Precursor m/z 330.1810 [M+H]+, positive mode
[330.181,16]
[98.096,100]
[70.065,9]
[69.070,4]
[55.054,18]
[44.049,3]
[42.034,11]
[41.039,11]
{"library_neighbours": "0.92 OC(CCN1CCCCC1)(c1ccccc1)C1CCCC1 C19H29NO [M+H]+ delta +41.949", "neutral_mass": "329.1739", "formula": "C18H23N3O3", "groups": "ester, amide, tertiary amine, benzene ring, indole, piperidine", "smiles": "CCOC(=O)c1[nH]c2ccccc2c1NC(=O)CN1CCCCC1", "instrument": "Orbitrap ID-X, MSn scans merged into one pseudo-MS2", "collision_energy": "stepped or merged NCE 20/30/40/60"}
